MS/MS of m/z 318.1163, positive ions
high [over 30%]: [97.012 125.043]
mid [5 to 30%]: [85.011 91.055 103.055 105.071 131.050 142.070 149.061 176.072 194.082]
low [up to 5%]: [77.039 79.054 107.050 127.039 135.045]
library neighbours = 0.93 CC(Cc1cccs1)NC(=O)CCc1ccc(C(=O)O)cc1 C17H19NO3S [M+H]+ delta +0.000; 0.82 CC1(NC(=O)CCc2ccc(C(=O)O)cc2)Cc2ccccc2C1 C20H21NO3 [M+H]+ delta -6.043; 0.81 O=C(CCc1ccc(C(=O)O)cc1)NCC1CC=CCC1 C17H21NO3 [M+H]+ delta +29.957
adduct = [M+H]+
candidate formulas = C15H13F2N5O (+0.7 ppm), C17H19NO3S (+1.4 ppm), C9H15F4N5O3 (-6.6 ppm), C9H16ClN9O2 (-8.0 ppm); 49 CHNOPSFCl formulas within 10 ppm
formula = C17H19NO3S
groups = carboxylic acid, amide, benzene ring, thiophene
smiles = CC(CNC(=O)CCc1ccc(C(=O)O)cc1)c1cccs1
instrument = Bruker timsTOF Pro 2
collision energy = 20/40/60 eV combined
ccs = 175.5
